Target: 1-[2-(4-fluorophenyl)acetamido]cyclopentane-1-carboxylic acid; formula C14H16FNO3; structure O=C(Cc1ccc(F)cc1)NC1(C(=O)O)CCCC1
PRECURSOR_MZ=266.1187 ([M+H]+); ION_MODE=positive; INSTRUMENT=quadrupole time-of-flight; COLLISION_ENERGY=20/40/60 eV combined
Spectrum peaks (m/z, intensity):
[
Mz = 67.054; rel_int = 7; ion = C5H7+
Mz = 83.029; rel_int = 9
Mz = 84.081; rel_int = 100; ion = C5H10N+
Mz = 109.045; rel_int = 72; ion = C7H6F+
Mz = 130.087; rel_int = 26; ion = C6H12NO2+
Mz = 220.114; rel_int = 17; ion = C13H15FNO+
]
Ion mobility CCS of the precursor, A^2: 154.8
